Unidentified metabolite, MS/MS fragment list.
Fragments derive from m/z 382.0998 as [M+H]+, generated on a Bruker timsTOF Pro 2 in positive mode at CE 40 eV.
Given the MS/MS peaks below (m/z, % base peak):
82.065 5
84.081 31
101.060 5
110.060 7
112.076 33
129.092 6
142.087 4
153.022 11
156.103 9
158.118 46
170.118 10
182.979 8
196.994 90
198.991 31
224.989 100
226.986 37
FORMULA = C17H20ClN3O3S
SMILES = n1c(SCC(=O)N2CCCC(C(=O)OCC)C2)[nH]c2ccc(Cl)cc12
NAME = ethyl 1-{2-[(5-chloro-1H-1,3-benzodiazol-2-yl)sulfanyl]acetyl}piperidine-3-carboxylate
